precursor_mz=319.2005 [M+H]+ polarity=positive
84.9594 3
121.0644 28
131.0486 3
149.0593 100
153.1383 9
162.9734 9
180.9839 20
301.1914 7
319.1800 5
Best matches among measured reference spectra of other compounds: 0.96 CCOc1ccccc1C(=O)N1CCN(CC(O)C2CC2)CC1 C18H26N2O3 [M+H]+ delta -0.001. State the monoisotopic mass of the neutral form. 318.1943. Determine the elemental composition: C18H26N2O3. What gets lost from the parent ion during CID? H2O (water) to 301.1914. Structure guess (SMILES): CC(C)(C)OC(=O)N1CCC(C(=O)NCc2ccccc2)CC1. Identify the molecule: N-BENZYL 1-BOC-PIPERIDINE-4-CARBOXAMIDE. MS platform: Orbitrap ID-X. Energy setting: 30% (normalized).
